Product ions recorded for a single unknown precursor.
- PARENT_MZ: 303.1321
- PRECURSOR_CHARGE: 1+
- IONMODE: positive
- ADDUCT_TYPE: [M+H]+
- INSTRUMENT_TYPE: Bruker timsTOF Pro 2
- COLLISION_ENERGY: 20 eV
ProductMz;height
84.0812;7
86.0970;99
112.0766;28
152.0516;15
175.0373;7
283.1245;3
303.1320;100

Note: [M+H]+ assumed; M = 303.1321 - 1.0073 = 302.1248 Da.
Mass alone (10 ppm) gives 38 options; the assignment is C14H17F3N2O2, error +2.0 ppm, RDBE 6.
So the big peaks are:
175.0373 C8H6F3O+, loss of C6H12N2O
112.0766 C6H10NO+, loss of C8H8F3NO
86.0970 C5H12N+, loss of C9H6F3NO2
84.0812 C5H10N+, loss of C9H8F3NO2
All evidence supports C14H17F3N2O2 with the connectivity C=C(C)CN(C)C(=O)NCc1c(F)cccc1OC(F)F.
Similar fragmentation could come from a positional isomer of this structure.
